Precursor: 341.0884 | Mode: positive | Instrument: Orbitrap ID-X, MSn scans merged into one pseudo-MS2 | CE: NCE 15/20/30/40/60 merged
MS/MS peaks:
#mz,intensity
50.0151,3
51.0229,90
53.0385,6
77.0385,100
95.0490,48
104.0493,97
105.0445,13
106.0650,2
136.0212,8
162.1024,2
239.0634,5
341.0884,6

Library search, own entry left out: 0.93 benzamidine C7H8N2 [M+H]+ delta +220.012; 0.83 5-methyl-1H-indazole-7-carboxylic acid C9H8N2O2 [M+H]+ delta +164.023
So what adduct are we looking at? [M+H]+
Possible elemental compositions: C17H16N4S2 (-1.5 ppm), C13H19ClF2N2O2S (-3.7 ppm), C17H19ClFO2P (+4.7 ppm); 48 CHNOPSFCl formulas within 5 ppm
Formula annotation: C17H16N4S2
Do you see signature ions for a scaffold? 77.0385 = phenyl
Resolved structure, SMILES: c1cccc(N=C2SC(=NN(C)C)SC2=Nc2ccccc2)c1
